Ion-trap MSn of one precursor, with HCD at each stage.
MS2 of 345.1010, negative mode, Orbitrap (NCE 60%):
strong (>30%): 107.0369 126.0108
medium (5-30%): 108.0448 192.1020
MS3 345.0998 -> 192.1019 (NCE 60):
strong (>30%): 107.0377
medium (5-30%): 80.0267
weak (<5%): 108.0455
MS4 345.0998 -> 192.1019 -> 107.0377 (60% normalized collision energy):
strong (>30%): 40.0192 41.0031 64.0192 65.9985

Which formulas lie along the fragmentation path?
C18H18ClN2O3- -(C7H4ClNO)-> C11H14NO2- -(C5H9O)-> C6H5NO-
What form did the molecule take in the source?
[M-H]-
What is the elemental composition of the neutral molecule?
C18H19ClN2O3
SMILES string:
O=C(Nc1ccc(Cl)cc1)Nc1cccc(OCC2CCCO2)c1
